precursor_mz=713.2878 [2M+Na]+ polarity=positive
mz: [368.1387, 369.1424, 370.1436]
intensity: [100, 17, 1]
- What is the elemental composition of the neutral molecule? C18H20FN3O3
- Instrument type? Bruker timsTOF Pro 2
- Collision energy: 20/40/60 eV combined
- CCS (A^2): 257.0
